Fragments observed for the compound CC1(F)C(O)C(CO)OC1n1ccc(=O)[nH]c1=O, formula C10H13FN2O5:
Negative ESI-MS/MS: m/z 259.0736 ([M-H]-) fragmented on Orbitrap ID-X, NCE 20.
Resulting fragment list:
(41.998,45)
(108.046,17)
(196.062,81)
(216.068,15)
(239.067,100)
